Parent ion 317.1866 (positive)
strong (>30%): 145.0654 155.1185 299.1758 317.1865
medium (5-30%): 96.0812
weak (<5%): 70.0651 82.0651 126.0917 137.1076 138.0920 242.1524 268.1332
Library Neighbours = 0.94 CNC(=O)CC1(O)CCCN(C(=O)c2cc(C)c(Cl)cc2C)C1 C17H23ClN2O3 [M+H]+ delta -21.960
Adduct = [M+H]+
Candidate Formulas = C9H26FN6O3P (+1.6 ppm), C18H24N2O3 (+2.0 ppm), C14H28F3O2P (+4.5 ppm); 24 CHNOPSFCl formulas within 10 ppm
Formula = C18H24N2O3
Precursor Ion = C18H25N2O3+
Fragments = 299.1758 C18H23N2O2+, 155.1185 C8H15N2O+, 145.0654 C10H9O+
Rdbe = 8
Smiles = CNC(=O)CC1(O)CCCN(C(=O)c2ccc3c(c2)CCC3)C1
Instrument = Bruker timsTOF Pro 2
Collision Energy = 20 eV
Ccs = 177.5
